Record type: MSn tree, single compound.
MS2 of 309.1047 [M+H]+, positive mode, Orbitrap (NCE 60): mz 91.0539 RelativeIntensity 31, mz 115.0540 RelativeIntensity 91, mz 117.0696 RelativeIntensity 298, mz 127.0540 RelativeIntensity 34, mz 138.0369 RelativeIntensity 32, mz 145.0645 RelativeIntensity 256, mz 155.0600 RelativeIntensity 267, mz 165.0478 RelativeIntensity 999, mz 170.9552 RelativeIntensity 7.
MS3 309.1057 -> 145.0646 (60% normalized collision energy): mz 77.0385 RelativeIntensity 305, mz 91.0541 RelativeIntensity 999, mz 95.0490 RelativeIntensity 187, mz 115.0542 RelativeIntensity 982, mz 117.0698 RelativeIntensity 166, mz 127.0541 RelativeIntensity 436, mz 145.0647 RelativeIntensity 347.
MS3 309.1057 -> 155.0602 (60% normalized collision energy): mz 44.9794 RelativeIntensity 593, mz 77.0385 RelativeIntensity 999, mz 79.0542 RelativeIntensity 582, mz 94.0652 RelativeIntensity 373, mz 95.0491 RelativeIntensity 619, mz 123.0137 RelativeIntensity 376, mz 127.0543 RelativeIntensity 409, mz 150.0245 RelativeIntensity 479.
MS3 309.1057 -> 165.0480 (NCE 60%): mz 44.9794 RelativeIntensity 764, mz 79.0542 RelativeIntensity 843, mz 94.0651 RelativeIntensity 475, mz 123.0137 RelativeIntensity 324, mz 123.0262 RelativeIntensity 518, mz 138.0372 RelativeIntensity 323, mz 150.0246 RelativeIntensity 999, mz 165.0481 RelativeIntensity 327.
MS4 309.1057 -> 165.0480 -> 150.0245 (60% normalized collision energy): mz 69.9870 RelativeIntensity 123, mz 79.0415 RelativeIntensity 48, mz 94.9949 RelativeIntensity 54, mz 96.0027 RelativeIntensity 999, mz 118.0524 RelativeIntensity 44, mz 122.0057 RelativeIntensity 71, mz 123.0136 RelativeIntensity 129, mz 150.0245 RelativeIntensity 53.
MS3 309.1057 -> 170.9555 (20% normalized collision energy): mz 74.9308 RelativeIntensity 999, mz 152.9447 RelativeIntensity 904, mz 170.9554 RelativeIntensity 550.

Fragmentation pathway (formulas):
C18H17N2OS+ -(C8H8N2S)-> C10H9O+
C18H17N2OS+ -(C10H8O)-> C8H9N2S+ -(CH3)-> C7H6N2S+
Formula: C18H16N2OS
Smiles: Cc1ccc2nc(NC(=O)C3CC3c3ccccc3)sc2c1
